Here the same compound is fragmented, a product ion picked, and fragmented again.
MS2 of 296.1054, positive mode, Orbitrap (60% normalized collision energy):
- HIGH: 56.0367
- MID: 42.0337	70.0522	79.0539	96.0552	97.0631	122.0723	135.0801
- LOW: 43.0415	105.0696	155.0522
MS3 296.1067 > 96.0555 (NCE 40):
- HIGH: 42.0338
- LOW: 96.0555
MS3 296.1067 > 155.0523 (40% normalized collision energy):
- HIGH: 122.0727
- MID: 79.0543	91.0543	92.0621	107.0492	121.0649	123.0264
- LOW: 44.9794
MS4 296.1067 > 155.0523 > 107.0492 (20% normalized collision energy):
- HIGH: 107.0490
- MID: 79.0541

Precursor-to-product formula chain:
C13H18N3O3S+ -(C9H12O3S)-> C4H6N3+
C13H18N3O3S+ -(C5H7N3O2)-> C8H11OS+ -(CH4S)-> C7H7O+
1. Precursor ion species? [M+H]+
2. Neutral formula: C13H17N3O3S
3. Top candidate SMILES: COc1cc(C)c(S(=O)(=O)Nc2cn[nH]c2C)cc1C
